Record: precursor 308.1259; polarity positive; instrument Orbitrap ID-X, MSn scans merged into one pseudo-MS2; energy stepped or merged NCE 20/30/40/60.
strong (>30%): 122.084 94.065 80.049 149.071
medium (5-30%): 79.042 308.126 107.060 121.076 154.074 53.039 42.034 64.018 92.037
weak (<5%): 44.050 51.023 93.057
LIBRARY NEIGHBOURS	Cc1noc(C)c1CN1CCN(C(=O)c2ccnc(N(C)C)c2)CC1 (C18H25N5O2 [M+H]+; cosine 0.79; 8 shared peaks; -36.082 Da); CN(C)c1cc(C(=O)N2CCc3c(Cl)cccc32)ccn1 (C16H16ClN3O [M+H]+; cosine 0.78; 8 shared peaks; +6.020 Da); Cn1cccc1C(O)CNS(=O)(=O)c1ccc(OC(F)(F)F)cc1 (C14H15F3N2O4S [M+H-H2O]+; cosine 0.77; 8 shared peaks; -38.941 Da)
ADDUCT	[M+H]+
NEUTRAL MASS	307.1182
FORMULA	C15H13N7O
FRAGMENTS	122.084 C7H10N2+; 121.076 C7H9N2+; 107.060 C6H7N2+; 80.049 C5H6N+; 79.042 C5H5N+
SMILES	CN(C)c1cc(-c2nc(-c3cnc4cnccn34)no2)ccn1
